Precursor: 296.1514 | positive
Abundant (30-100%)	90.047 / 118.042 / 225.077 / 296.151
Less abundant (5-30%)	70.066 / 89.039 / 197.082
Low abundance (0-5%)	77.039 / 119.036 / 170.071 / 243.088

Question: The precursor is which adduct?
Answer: [M+H]+
Question: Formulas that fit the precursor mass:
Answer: C16H17N5O (+2.8 ppm), C8H18F5N5O (+3.3 ppm), C12H22FNO6 (+3.4 ppm), C13H21N5OS (-8.7 ppm); 20 CHNOPSFCl formulas within 10 ppm
Question: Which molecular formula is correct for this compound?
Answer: C16H17N5O
Question: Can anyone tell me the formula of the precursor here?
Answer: C16H18N5O+
Question: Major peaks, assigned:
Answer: 225.077 C12H9N4O+, 197.082 C11H9N4+, 90.047 C7H6+, 89.039 C7H5+, 70.066 C4H8N+
Question: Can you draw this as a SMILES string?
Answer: N#Cc1cnn(C(=O)c2ccc(CN3CCCC3)cc2)c1N
Question: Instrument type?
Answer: Bruker timsTOF Pro 2
Question: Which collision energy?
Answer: 20/40/60 eV combined
Question: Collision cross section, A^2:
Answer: 170.2
